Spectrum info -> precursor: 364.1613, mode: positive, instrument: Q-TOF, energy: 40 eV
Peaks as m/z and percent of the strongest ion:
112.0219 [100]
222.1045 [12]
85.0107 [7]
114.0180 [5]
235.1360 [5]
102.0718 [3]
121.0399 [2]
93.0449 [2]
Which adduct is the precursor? [M+H]+. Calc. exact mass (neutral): 363.1529. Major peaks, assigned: 235.1360 C12H16FN4+, 222.1045 C11H13FN3O+, 112.0219 C5H6NS+. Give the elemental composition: C17H22FN5OS. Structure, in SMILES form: Cc1cnc(C(=O)N(C)CC2CC(F)CN2Cc2scnc2C)cn1.
